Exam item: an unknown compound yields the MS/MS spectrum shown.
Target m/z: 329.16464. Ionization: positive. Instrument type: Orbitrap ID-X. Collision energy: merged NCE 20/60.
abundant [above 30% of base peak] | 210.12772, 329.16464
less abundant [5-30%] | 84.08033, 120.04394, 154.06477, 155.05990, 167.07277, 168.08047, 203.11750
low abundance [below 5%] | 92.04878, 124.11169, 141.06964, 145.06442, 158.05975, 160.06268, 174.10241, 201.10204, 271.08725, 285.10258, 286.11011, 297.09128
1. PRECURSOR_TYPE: [M+H]+
2. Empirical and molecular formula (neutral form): C22H20N2O
3. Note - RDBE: 14
4. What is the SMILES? c1cccc2nc(CCCC)n(-c3ccc4ccccc4c3)c(=O)c12
5. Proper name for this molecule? 2-butyl-3-naphthalen-2-ylquinazolin-4-one
